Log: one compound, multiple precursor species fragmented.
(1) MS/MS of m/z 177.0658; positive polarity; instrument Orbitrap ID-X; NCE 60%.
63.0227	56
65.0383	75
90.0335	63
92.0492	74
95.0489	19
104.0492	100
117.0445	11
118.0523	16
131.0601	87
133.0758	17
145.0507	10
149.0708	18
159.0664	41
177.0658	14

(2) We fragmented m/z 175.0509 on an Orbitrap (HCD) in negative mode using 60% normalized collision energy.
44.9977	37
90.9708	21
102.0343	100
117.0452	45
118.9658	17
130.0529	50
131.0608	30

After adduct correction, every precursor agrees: 176.0585 from 177.0658 as [M+H]+; 176.0582 from 175.0509 as [M-H]-.
{"formula": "C9H8N2O2", "fragments": "from the [M-H]- precursor, 131.0608 C8H7N2-; 130.0529 C8H6N2-; 117.0452 C7H5N2-; 102.0343 C7H4N-; 44.9977 CHO2-", "smiles": "Cn1cnc2cccc(C(=O)O)c21"}
